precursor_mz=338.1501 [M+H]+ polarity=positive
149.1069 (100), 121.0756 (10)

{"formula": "C19H19N3O3", "fragments": "149.1069 C9H13N2+; 121.0756 C7H9N2+", "smiles": "Cn1nc(CNC(=O)c2cc(=O)c3ccccc3o2)c2c1CCCC2", "instrument": "Orbitrap ID-X", "collision_energy": "NCE 60"}
